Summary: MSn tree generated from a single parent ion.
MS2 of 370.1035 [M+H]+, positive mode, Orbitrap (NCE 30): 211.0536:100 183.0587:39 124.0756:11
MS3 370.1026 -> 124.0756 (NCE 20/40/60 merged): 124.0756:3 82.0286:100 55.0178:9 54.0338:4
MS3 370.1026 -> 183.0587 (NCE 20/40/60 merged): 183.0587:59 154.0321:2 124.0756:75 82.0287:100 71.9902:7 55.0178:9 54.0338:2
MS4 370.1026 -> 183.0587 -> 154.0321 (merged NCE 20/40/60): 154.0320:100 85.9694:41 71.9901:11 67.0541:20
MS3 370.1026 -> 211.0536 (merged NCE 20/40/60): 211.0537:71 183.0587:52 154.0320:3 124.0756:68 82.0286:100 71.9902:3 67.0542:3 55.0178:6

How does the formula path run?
C16H18F2N3O3S+ -(C9H8F2N2O2S)-> C7H10NO+
C16H18F2N3O3S+ -(C8H7F2NO2)-> C8H11N2OS+ -(CH3N)-> C7H8NOS+
C16H18F2N3O3S+ -(C7H7F2NO)-> C9H11N2O2S+
{"formula": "C16H17F2N3O3S", "smiles": "c1(=O)cc(CCC)nc(SCC(=O)Nc2ccc(OC(F)F)cc2)[nH]1", "name": "MMP-9-IN-1"}
